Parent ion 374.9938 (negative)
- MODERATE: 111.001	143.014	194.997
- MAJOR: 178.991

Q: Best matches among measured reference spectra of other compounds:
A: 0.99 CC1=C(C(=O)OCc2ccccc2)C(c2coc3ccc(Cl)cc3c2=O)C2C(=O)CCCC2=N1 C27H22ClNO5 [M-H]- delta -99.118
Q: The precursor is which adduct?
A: [M-H]-
Q: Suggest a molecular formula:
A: C17H10Cl2N2O4
Q: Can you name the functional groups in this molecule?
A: amide, benzene ring, aryl chloride
Q: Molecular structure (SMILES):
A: NC(=O)c1ccc(Cl)c(NC(=O)c2cc(=O)c3cc(Cl)ccc3o2)c1
Q: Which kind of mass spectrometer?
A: Bruker timsTOF Pro 2
Q: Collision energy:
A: 40 eV
Q: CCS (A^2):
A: 185.5
